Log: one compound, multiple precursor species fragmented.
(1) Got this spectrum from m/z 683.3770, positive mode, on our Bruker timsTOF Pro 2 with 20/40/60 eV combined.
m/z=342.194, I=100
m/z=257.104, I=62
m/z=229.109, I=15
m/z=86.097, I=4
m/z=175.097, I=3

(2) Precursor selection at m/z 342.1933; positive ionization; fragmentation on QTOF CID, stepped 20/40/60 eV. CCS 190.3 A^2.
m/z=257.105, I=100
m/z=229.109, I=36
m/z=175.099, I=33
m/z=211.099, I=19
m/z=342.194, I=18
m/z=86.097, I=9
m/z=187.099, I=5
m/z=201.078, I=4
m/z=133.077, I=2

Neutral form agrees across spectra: 341.1849 from 683.3770 as [2M+H]+; 341.1860 from 342.1933 as [M+H]+.
- Which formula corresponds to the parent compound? C18H23N5O2
- Give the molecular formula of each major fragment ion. from the [M+H]+ precursor, 257.105 C13H13N4O2+; 229.109 C12H13N4O+; 211.099 C12H11N4+; 175.099 C9H11N4+; 86.097 C5H12N+
- Give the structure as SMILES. N1(CC(C)C)CC(C(=O)Nc2nnc(-c3ccc(C)cc3)[nH]2)CC1=O
